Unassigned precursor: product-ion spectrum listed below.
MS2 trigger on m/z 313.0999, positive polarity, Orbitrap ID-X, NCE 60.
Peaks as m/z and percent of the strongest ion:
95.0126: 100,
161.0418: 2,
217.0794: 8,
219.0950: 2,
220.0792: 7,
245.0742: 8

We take [M+H]+, so the intact neutral weighs 313.0999 - 1.0073 = 312.0926 Da.
Elemental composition C17H16N2O2S (-2.0 ppm, RDBE 11), picked from 29 formulas within 5 ppm.
Breaking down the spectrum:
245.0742 C13H13N2OS+, loss of C4H4O
217.0794 C12H13N2S+, loss of C5H4O2
95.0126 C5H3O2+, loss of C12H14N2S
Matched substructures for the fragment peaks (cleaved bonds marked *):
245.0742 *C(=O)N=c1sc(C)c(-c2ccc(C)cc2)n1C
217.0794 *N=c1sc(C)c(-c2ccc(C)cc2)n1C
95.0126 *C(=O)c1ccco1
Answer: C17H16N2O2S, Cc1ccc(-c2c(C)sc(=NC(=O)c3ccco3)n2C)cc1
The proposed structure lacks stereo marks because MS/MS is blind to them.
